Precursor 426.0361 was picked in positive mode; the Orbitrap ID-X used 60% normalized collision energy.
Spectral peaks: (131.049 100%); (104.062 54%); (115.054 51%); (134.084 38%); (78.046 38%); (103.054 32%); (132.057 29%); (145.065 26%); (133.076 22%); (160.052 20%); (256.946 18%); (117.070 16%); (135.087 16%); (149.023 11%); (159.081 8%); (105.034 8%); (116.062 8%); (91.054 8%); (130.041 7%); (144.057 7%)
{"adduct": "[M+H]+", "formula": "C18H17FINO2", "fragments": "256.946 C9H6IO+; 159.081 C11H11O+; 145.065 C10H9O+; 144.057 C10H8O+; 91.054 C7H7+; 78.046 C6H6+", "groups": "aniline nitrogen, benzene ring, aryl fluoride, alkyne", "smiles": "C#CCOc1c(I)cc(CNc2ccc(F)cc2)cc1OCC"}
